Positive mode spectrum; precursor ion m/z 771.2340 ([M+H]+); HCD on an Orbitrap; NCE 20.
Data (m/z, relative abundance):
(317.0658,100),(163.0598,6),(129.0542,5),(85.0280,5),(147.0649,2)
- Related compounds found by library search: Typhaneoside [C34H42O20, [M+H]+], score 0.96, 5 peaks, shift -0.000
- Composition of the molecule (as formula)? C34H42O20
- For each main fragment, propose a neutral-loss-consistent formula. 317.0658 C16H13O7+; 163.0598 C6H11O5+; 129.0542 C6H9O3+; 85.0280 C4H5O2+
- NP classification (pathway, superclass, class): Shikimates and Phenylpropanoids / Flavonoids / Flavonols
- What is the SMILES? COc1cc(O)c2c(=O)c(OC3OC(COC4OC(C)C(O)C(OC5OC(C)C(O)C(O)C5O)C4O)C(O)C(O)C3O)c(-c3ccc(O)c(O)c3)oc2c1
- What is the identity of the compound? Xanthorhamnin
- Associated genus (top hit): Rhamnus
